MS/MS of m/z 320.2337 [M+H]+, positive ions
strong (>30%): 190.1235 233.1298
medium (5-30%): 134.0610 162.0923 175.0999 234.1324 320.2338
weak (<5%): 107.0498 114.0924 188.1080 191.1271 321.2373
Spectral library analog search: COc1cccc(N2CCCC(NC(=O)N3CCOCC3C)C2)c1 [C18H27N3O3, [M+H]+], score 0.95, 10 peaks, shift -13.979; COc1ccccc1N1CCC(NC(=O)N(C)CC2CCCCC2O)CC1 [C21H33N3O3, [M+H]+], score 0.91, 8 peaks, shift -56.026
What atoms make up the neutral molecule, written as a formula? C18H29N3O2
Proposed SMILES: CCCN(CC)C(=O)NC1CCCN(c2cccc(OC)c2)C1
Which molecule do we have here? 3-ethyl-1-[1-(3-methoxyphenyl)piperidin-3-yl]-3-propylurea
Instrument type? Bruker timsTOF Pro 2
Which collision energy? stepped 20/40/60 eV
Collision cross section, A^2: 187.3
